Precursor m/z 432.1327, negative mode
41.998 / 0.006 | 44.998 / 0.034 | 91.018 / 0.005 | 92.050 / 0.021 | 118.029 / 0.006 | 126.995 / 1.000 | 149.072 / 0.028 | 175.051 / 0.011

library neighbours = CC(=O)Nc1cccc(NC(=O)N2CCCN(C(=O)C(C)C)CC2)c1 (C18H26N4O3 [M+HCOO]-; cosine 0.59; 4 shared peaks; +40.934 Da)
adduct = [M+HCOO]-
formula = C20H22ClN3O3
fragments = 126.995 C6H4ClO-
class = Benzene and substituted derivatives / N-phenylureas
smiles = CNC(=O)c1cccc(NC(=O)N2CCC(Oc3ccccc3Cl)CC2)c1
instrument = Orbitrap ID-X
collision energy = NCE 60%
